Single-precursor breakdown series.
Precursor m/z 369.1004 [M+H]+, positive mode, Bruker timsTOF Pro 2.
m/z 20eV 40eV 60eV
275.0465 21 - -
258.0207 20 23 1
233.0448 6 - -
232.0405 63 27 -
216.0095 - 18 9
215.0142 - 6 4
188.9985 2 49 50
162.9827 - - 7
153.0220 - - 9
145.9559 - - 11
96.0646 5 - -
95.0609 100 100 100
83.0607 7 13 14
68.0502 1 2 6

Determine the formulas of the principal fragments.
275.0465 C10H13Cl2N4O+, 258.0207 C10H10Cl2N3O+, 232.0405 C9H12Cl2N3+, 216.0095 C8H8Cl2N3+, 188.9985 C7H7Cl2N2+, 145.9559 C5H2Cl2N+, 95.0609 C5H7N2+, 83.0607 C4H7N2+
Which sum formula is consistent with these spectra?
C15H18Cl2N6O
Structure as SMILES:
Cc1n[nH]cc1CNC(=O)N1CCN(c2ncc(Cl)cc2Cl)CC1
What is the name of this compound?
4-(3,5-dichloropyridin-2-yl)-N-[(3-methyl-1H-pyrazol-4-yl)methyl]piperazine-1-carboxamide
